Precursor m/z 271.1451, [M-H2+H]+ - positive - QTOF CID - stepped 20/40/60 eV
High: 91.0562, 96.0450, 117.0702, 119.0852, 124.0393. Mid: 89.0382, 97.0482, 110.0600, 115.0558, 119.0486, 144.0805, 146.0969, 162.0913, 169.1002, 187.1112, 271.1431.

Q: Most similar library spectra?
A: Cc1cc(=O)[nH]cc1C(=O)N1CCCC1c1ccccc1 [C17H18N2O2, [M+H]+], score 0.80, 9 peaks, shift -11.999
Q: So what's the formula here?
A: C16H20N2O2
Q: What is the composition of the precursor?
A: C16H19N2O2+
Q: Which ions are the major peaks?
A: 124.0393 C6H6NO2+; 119.0852 C9H11+; 117.0702 C9H9+
Q: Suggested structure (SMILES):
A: CCc1ncoc1C(=O)N(C)CCc1ccccc1C
